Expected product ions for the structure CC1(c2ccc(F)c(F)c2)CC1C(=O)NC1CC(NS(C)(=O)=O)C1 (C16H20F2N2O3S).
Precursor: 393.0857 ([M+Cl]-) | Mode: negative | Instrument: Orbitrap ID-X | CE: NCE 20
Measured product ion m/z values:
strong (>30%): 357.109 [C16H19F2N2O3S-]
medium (5-30%): 146.027 210.073 393.085
